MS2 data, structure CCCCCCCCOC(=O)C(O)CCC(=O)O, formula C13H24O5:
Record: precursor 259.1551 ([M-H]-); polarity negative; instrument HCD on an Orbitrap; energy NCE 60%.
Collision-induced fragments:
m/z | Relative | assignment
----- | ----- | -----
44.9978 | 7 | CHO2-
55.0185 | 8 | C3H3O-
57.0342 | 90 | C3H5O-
67.0185 | 4 | C4H3O-
73.0292 | 4 | C3H5O2-
83.0135 | 4 | C4H3O2-
85.0291 | 43 | C4H5O2-
101.0241 | 82 | C4H5O3-
125.0968 | 10 | C8H13O-
127.1124 | 100 | C8H15O-
